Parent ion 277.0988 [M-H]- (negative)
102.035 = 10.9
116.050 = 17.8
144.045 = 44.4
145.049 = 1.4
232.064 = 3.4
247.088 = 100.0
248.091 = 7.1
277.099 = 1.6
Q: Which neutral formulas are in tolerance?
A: C17H14N2O2 (+2.0 ppm), C15H19O3P (-4.0 ppm), C11H19ClN2O4 (+9.9 ppm); 27 CHNOPSFCl formulas within 10 ppm
Q: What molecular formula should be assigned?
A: C17H14N2O2
Q: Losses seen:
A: CH2O (formaldehyde) to 247.088
Q: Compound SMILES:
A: N#Cc1ccc(C(=O)NC2(c3ccccc3)COC2)cc1
Q: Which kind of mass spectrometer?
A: Bruker timsTOF Pro 2
Q: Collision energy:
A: 20 eV
Q: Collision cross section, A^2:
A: 177.7
